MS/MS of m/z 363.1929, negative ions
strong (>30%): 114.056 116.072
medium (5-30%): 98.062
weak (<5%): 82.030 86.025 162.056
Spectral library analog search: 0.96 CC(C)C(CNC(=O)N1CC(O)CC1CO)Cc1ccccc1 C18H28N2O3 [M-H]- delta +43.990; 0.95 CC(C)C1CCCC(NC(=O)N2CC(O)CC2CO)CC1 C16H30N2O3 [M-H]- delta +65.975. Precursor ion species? [M+HCOO]-. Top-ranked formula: C18H26N2O3. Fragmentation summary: 116.072 C5H10NO2-, 114.056 C5H8NO2-, 98.062 C5H8NO-. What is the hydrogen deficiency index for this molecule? 7. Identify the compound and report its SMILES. O=C(NC1CCCC(c2ccccc2)C1)N1CC(O)CC1CO. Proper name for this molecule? (2S,4S)-4-hydroxy-2-(hydroxymethyl)-N-(3-phenylcyclohexyl)pyrrolidine-1-carboxamide. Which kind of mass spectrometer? Bruker timsTOF Pro 2. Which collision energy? 40 eV. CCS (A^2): 189.1.
